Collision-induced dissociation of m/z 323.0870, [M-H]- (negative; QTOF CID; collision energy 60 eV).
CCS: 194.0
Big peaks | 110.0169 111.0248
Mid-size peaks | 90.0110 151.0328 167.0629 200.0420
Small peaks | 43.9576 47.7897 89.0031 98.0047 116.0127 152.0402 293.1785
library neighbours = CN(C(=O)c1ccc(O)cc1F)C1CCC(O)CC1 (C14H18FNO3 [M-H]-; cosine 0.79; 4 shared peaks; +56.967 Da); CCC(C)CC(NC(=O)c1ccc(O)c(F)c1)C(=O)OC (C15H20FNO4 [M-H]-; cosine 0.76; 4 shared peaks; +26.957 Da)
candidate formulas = C15H17FN2O3S (-0.4 ppm), C26H12 (+1.2 ppm), C10H13ClN10O (-6.0 ppm), C15H20N2O2S2 (-7.2 ppm), C17H15F3O3 (-9.4 ppm); 73 CHNOPSFCl formulas within 10 ppm
formula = C15H17FN2O3S
fragments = 151.0328 C7H7N2S-, 116.0127 C7H2NO-, 111.0248 C6H4FO-, 110.0169 C6H3FO-, 90.0110 C6H2O-
smiles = CC(C)c1nc(C(CO)NC(=O)c2ccc(O)c(F)c2)cs1
